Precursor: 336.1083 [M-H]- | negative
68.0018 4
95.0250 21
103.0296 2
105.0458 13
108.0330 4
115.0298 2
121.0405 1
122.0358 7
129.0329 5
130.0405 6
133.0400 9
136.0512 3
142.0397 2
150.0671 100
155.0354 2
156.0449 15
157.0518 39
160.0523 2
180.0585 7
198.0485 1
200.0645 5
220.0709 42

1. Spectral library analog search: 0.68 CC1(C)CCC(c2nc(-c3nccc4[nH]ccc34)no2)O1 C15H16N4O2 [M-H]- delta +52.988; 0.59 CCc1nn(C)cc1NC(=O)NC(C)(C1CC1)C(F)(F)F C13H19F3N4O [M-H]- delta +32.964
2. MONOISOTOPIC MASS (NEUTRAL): 337.1150
3. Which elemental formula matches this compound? C15H14F3N5O
4. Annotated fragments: 220.0709 C8H9F3N3O-, 180.0585 C8H7FN3O-, 157.0518 C8H5N4-, 150.0671 C7H8N3O-, 133.0400 C7H5N2O-, 130.0405 C7H4N3-, 105.0458 C6H5N2-, 95.0250 C4H3N2O-
5. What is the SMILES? FC(F)(F)CN1CCC(c2nc(-c3nccc4[nH]ccc34)no2)C1
6. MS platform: Bruker timsTOF Pro 2
7. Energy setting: 60 eV
8. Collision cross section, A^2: 179.7
